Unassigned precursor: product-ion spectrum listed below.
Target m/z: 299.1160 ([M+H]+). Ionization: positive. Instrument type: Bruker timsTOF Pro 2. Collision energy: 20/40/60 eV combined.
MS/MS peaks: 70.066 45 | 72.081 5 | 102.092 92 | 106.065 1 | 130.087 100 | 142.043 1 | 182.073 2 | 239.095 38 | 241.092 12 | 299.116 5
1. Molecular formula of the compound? C14H19ClN2O3
2. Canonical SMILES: CCC(NCC(=O)Nc1ccc(C)cc1Cl)C(=O)OC
